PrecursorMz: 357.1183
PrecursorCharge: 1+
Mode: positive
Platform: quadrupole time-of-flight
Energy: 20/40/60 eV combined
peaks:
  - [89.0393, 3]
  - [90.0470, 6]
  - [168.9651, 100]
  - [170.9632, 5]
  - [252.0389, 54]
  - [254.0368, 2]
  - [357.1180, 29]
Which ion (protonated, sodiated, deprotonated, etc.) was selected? [M+H]+. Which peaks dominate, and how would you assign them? 252.0389 C12H15BrN+, 168.9651 C7H6Br+, 90.0470 C7H6+. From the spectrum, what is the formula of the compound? C16H25BrN2O2. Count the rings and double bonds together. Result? 5. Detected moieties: alcohol, methoxy, secondary amine, tertiary amine, benzene ring, piperidine, aryl bromide. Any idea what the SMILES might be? COCC(O)CNC1CCN(Cc2ccccc2Br)CC1.
